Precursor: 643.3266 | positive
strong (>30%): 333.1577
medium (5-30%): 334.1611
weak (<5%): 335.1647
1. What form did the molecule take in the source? [2M+Na]+
2. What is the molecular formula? C19H22N2O2
3. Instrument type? Bruker timsTOF Pro 2
4. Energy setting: 40 eV
5. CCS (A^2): 244.6
